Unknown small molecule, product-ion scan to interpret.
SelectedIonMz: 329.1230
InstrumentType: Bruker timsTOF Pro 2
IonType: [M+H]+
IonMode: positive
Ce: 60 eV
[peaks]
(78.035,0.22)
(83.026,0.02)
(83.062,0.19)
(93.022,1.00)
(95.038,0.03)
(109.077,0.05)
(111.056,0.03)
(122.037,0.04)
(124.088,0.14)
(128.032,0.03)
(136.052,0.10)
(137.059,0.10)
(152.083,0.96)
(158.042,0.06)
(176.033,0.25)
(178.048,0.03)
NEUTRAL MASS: 328.1147
PRECURSOR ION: C14H16F3N4O2+
FRAGMENTS: 176.033 C7H5F3NO+
FORMULA: C14H15F3N4O2
RDBE: 8
GROUPS: amide, pyridine, pyrazole, trifluoromethyl
SMILES: Cc1nn(C)c(NC(=O)c2cccc(OCC(F)(F)F)n2)c1C
